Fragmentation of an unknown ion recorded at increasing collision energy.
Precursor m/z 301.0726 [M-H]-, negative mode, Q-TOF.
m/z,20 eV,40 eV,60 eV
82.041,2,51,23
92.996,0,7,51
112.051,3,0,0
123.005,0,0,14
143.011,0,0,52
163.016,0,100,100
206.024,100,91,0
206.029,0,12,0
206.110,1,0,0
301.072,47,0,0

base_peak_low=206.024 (C8H4F4NO-); base_peak_high=163.016 (C7H3F4-)
What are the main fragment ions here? 206.024 C8H4F4NO-; 163.016 C7H3F4-; 143.011 C7H2F3-; 123.005 C7HF2-; 82.041 C3H4N3-. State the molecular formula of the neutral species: C12H10F4N4O. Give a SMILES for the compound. Cc1nc(CNC(=O)c2ccc(F)c(C(F)(F)F)c2)n[nH]1.
